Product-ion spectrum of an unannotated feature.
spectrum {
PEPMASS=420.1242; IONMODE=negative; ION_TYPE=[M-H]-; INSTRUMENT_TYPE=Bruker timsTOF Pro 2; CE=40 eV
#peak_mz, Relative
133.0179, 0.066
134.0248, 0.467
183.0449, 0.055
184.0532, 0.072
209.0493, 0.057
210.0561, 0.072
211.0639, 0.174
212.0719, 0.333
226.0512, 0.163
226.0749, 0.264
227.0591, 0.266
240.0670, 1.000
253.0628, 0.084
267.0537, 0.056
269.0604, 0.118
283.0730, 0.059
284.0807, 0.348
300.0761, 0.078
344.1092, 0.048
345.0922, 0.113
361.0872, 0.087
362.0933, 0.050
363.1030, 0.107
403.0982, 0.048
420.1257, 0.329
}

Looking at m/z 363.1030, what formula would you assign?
C17H19N2O5S-
Q: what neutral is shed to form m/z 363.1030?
C2H3NO
Neutral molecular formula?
C19H23N3O6S
Propose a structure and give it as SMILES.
CCN(CC)S(=O)(=O)c1ccc(O)c(NC(=O)c2cccc(OCC(N)=O)c2)c1
